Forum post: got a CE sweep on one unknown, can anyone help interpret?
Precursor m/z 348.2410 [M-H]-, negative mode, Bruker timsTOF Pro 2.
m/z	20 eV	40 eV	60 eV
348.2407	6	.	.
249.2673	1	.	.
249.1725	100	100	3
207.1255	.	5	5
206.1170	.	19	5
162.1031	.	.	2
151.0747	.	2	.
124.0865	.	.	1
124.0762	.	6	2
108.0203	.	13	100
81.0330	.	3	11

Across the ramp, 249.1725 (C13H21N4O-) is the base peak at the low end and 108.0203 (C4H2N3O-) at the high end.
Fragments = 249.1725 C13H21N4O-, 206.1170 C12H16NO2-, 108.0203 C4H2N3O-, 81.0330 C5H5O-
Formula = C18H31N5O2
Smiles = C(C)(C)CNC(=O)N1CCCC(CC(=O)Nc2cnn(C(C)C)c2)C1
